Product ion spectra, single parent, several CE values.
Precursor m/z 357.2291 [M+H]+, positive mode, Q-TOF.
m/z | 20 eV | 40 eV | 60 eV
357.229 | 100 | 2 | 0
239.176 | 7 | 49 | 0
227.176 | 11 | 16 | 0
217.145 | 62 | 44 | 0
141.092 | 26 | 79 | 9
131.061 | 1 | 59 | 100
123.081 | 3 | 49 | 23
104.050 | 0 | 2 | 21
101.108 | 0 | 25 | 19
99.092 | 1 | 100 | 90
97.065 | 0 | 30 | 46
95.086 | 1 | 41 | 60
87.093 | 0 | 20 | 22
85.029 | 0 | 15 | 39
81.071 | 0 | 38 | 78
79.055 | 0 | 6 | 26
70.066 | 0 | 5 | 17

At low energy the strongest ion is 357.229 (C20H29N4O2+), but at high energy 131.061 (C8H7N2+) outgrows it.
Note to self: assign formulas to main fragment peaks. 239.176 C13H23N2O2+, 227.176 C12H23N2O2+, 217.145 C12H17N4+, 141.092 C8H13O2+, 131.061 C8H7N2+, 123.081 C8H11O+, 104.050 C7H6N+, 101.108 C5H13N2+
So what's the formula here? C20H28N4O2
Report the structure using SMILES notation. O=C(CCC1CCCCO1)N1CCN(Cc2nc3ccccc3[nH]2)CC1
Which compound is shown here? 1-{4-[(1H-1,3-benzodiazol-2-yl)methyl]piperazin-1-yl}-3-(oxan-2-yl)propan-1-one
